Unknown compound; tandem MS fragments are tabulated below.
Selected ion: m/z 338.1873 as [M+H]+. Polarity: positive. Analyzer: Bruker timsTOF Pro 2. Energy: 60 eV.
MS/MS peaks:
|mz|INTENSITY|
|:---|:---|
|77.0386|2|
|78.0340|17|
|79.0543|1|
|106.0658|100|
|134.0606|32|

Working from [M+H]+: M = 338.1873 - 1.0073 = 337.1800 Da.
For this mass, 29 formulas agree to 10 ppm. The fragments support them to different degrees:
C13H23N9S +0.9 ppm, 100%
C20H23N3O2 +3.0 ppm, 100%
C15H24ClN7 +5.5 ppm, 100%
C15H21F2N7 -7.8 ppm, 100%
Equal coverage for C20H23N3O2 and C13H23N9S in the MS/MS; the formula we report is C20H23N3O2 (+3.0 ppm, RDBE 11).
Annotated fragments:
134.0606 C8H8NO+, loss of C12H16N2O
106.0658 C7H8N+, loss of C13H16N2O2
78.0340 C5H4N+, loss of C15H20N2O2
The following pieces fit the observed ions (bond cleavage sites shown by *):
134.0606 *C(=O)CCc1ccccn1
106.0658 *CCc1ccccn1
78.0340 *c1ccccn1
Answer: C20H23N3O2, C1CC1NC(=O)C(Cc1ccccc1)NC(=O)CCc1ccccn1
